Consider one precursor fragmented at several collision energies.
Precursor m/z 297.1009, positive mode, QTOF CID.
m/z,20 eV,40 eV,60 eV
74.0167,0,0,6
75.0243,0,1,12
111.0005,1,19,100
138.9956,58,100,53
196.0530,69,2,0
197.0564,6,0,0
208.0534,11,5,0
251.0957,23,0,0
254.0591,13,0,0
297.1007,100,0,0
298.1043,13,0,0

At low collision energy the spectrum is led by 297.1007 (C14H18ClN2O3+); at high energy, 111.0005 (C6H4Cl+) takes over.
{"adduct": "[M+H]+", "fragments": "254.0591 C12H13ClNO3+, 251.0957 C13H16ClN2O+, 208.0534 C11H11ClNO+, 196.0530 C10H11ClNO+, 138.9956 C7H4ClO+, 111.0005 C6H4Cl+, 75.0243 C6H3+", "formula": "C14H17ClN2O3", "smiles": "O=C(O)CN1CCCN(C(=O)c2ccccc2Cl)CC1"}
